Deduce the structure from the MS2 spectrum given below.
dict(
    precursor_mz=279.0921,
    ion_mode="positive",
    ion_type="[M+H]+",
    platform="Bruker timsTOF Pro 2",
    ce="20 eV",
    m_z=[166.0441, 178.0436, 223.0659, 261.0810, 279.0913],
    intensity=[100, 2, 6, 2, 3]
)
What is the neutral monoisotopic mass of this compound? 278.0837
Label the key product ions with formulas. 223.0659 C9H11N4OS+, 166.0441 C7H8N3S+
Label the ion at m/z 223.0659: C9H11N4OS+
The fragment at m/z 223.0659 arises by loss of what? C3H4O
From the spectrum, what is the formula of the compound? C12H14N4O2S
Structure, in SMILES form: CCC(=O)NCC(=O)Nc1nc(-c2ccc[nH]2)cs1
